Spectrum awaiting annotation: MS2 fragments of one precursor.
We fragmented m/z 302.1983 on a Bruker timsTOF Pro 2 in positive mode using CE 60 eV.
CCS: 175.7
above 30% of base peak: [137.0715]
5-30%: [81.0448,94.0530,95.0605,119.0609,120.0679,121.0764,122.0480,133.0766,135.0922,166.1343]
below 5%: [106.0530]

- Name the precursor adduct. [M+H]+
- What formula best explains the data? C16H23N5O
- State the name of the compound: N-({5H,6H,7H,8H-imidazo[1,2-a]pyridin-6-yl}methyl)-N-methyl-5-(propan-2-yl)-1H-pyrazole-3-carboxamide
- Structure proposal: CC(C)c1cc(C(=O)N(C)CC2CCc3nccn3C2)n[nH]1
